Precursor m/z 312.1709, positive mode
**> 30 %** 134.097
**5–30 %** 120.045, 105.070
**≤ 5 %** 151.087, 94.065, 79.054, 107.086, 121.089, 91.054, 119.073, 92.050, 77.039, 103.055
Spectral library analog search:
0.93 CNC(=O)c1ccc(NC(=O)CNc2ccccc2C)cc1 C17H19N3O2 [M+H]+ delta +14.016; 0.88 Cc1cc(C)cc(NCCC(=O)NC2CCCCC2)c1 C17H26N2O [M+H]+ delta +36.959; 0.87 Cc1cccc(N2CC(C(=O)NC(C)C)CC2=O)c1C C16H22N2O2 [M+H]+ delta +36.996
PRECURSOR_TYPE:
[M+H]+
Exact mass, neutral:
311.1634
Formulas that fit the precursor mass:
C9H23FN7O2P (+0.4 ppm), C18H21N3O2 (+0.8 ppm), C15H25ClF3N (+2.8 ppm), C8H22FN9OS (-5.1 ppm), C16H20F3N3 (+8.6 ppm); 25 CHNOPSFCl formulas within 10 ppm
Formula:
C18H21N3O2
Structure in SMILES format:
CNC(=O)c1ccc(NC(=O)CNc2cccc(C)c2C)cc1
MS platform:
Bruker timsTOF Pro 2
Which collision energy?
40 eV
Collision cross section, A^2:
184.2
